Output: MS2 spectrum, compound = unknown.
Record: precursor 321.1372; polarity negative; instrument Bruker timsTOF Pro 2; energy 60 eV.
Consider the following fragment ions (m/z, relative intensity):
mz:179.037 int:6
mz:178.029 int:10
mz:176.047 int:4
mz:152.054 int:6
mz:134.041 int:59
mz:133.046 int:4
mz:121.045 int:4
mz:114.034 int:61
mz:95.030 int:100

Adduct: [M-H]-
Neutral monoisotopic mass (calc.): 322.1441
Precursor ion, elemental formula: C15H18FN4O3-
Major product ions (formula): 134.041 C8H5FN-; 114.034 C8H4N-; 95.030 C6H4F-
The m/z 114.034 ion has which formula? C8H4N-
Neutral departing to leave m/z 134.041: C7H13N3O3
Which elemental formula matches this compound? C15H19FN4O3
RDBE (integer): 8
Groups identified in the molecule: amide; urea; benzene ring; aryl fluoride
Tentative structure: C1CN(C(N)=O)CCCN1C(=O)CNC(=O)c1cccc(F)c1
Substance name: 4-{2-[(3-fluorophenyl)formamido]acetyl}-1,4-diazepane-1-carboxamide
